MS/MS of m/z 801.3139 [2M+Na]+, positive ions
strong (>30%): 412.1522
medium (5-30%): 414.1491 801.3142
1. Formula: C19H24ClN5O2
2. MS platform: Bruker timsTOF Pro 2
3. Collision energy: stepped 20/40/60 eV
4. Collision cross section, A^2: 268.9
